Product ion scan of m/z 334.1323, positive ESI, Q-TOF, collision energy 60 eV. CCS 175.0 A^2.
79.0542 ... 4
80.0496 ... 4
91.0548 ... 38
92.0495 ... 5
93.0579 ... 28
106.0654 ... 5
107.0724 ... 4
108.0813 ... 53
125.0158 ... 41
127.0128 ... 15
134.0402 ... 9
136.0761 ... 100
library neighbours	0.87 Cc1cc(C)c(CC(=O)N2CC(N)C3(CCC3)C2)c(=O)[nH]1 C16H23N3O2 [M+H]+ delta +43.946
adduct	[M+H]+
candidate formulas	C17H20ClN3O2 (+1.9 ppm), C9H18F3N5O5 (-2.9 ppm), C15H25ClNO3P (-3.1 ppm), C9H17FN9O2P (+7.0 ppm), C12H18ClF2N7 (-9.0 ppm); 59 CHNOPSFCl formulas within 10 ppm
formula	C17H20ClN3O2
groups	urea, benzene ring, pyridine, aryl chloride
smiles	c1c(C)[nH]c(=O)c(CNC(=O)N(C)Cc2ccccc2Cl)c1C
